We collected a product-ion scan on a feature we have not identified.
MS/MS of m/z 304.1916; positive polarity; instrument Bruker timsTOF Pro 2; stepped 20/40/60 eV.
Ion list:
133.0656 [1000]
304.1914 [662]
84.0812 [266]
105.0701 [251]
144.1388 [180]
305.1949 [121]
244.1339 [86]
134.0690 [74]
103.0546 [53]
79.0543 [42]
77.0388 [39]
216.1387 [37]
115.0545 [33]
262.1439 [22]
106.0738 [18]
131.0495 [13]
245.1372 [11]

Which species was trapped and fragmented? [M+H]+. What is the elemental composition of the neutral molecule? C18H25NO3. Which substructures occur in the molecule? amide, phenol, benzene ring, piperidine. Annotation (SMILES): CC(C)OC1CCN(C(=O)C2CCc3cccc(O)c32)CC1. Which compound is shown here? 3-[4-(propan-2-yloxy)piperidine-1-carbonyl]-2,3-dihydro-1H-inden-4-ol.
